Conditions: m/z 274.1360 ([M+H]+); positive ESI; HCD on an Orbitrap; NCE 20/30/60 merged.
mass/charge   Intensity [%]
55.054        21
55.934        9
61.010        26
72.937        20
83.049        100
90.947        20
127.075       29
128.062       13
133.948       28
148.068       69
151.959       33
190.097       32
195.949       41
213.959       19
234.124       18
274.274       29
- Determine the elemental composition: C12H17F2N3O2
- Give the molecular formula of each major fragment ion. 234.124 C12H16N3O2+, 190.097 C10H12N3O+, 148.068 C5H8F2N3+, 128.062 C5H7FN3+, 127.075 C7H11O2+, 83.049 C5H7O+, 55.054 C4H7+
- Canonical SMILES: Cc1[nH]nc(C(F)F)c1NC(=O)CC1CCOCC1
